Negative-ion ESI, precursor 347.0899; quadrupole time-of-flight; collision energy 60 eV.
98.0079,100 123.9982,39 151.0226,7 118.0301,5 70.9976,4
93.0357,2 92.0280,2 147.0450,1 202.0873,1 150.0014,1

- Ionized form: [M-H]-
- Composition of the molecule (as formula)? C17H20N2O2S2
- Which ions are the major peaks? 151.0226 C8H7OS-; 123.9982 C6H4OS-; 98.0079 C4H4NS-
- Substructures: amide, benzene ring, thiazole
- Structural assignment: Cc1csc(C2(NC(=O)c3ccc(S(C)=O)cc3)CCCC2)n1
